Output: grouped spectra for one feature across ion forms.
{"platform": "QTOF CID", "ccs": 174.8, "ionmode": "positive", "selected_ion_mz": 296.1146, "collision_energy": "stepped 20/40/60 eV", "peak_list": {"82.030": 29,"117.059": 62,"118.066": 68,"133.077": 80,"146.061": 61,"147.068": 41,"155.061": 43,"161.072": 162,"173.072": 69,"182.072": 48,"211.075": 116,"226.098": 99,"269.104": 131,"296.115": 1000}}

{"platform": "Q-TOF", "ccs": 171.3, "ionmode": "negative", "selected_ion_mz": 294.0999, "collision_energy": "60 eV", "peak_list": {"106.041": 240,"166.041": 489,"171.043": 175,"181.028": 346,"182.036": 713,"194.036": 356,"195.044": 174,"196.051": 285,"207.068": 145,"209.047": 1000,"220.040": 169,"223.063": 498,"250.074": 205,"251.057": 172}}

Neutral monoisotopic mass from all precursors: 295.1073 from 296.1146 as [M+H]+; 295.1072 from 294.0999 as [M-H]-.
Question: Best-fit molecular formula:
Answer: C15H13N5O2
Question: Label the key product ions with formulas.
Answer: from the [M+H]+ precursor, 269.104 C14H13N4O2+, 161.072 C9H9N2O+, 133.077 C8H9N2+, 118.066 C8H8N+, 117.059 C8H7N+
Question: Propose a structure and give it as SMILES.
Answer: Cc1noc2ncnc(Nc3ccc4c(c3)CC(=O)N4C)c12
